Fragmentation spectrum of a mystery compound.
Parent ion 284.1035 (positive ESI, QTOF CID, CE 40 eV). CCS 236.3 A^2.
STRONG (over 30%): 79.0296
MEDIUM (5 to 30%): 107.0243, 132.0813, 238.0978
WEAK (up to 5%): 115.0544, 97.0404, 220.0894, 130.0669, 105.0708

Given [M+H]+, one obtains M = 284.1035 - 1.0073 = 283.0962 Da.
How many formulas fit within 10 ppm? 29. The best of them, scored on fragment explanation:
C15H13N3O3 +1.9 ppm, 99%
C12H14FN3O4 -2.2 ppm, 100%
C9H14N7O2P +5.5 ppm, 99%
C8H10FN9O2 +7.3 ppm, 99%
Fragment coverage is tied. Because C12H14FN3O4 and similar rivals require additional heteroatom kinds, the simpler C15H13N3O3 is chosen (+1.9 ppm; RDBE 11).
Subformula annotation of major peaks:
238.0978 C14H12N3O+, loss of formic acid (or H2O + CO) (CH2O2)
132.0813 C9H10N+, loss of C6H4N2O3
115.0544 C9H7+, loss of C6H7N3O3
107.0243 C5H3N2O+, loss of C10H11NO2
79.0296 C4H3N2+, loss of C11H11NO3
Proposed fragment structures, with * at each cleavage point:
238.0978 *C1c2ccccc2CCN1C(=O)c1cnccn1
132.0813 *C1c2ccccc2CCN1*
107.0243 *C(=O)c1cnccn1
79.0296 *c1cnccn1
We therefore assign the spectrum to O=C(O)C1c2ccccc2CCN1C(=O)c1cnccn1, a compound of formula C15H13N3O3.
